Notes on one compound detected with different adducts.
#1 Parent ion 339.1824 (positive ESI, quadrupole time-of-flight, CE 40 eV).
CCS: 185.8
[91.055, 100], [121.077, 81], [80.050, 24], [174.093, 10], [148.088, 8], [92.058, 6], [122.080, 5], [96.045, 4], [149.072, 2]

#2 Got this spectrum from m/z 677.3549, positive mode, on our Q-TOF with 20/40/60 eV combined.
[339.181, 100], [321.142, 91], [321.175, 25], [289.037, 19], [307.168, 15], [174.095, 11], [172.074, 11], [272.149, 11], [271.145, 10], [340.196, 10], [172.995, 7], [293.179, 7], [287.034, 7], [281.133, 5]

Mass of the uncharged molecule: 338.1751 from 339.1824 as [M+H]+; 338.1738 from 677.3549 as [2M+H]+.
{"formula": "C19H22N4O2", "fragments": "from the [2M+H]+ precursor, 339.181 C19H23N4O2+, 172.074 C11H10NO+", "smiles": "C1(NC(=O)c2nc(C)c(C)nc2C)CCN(Cc2ccccc2)C1=O", "name": "N-(1-benzyl-2-oxopyrrolidin-3-yl)-3,5,6-trimethylpyrazine-2-carboxamide"}
